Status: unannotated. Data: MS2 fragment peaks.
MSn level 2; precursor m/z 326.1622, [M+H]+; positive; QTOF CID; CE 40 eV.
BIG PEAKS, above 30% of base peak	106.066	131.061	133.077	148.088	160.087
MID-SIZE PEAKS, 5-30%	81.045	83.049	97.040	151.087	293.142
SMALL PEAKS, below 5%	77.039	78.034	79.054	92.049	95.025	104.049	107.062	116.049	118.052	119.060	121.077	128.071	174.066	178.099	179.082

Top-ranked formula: C17H19N5O2
Inferred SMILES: C(C1CCOC1c1nc(-c2ncccc2CC)no1)n1ccnc1
